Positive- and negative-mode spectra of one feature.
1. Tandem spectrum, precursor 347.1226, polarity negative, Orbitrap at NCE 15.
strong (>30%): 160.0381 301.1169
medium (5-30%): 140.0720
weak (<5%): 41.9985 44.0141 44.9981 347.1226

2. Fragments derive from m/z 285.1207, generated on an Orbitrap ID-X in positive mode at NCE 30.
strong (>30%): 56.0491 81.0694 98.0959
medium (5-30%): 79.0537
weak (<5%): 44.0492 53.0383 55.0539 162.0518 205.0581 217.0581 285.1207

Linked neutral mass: 302.1244 from 347.1226 as [M+HCOO]-; 302.1240 from 285.1207 as [M+H-H2O]+
{"formula": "C14H17F3N2O2", "fragments": "from the [M+H-H2O]+ precursor, 205.0581 C8H8F3N2O+, 98.0959 C6H12N+, 81.0694 C6H9+, 79.0537 C6H7+, 56.0491 C3H6N+", "smiles": "O=C(NCCC(O)C1CC1)Nc1cccc(C(F)(F)F)c1"}
